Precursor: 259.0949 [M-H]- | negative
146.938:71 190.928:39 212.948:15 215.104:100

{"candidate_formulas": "C11H12N6O2 (0.0 ppm), C8H16ClF3N4 (+2.4 ppm), C16H14F2O (+3.5 ppm), C6H15F3N6S (-3.6 ppm); 9 CHNOPSFCl formulas within 5 ppm", "formula": "C11H12N6O2", "instrument": "Orbitrap ID-X", "collision_energy": "15% (normalized)"}
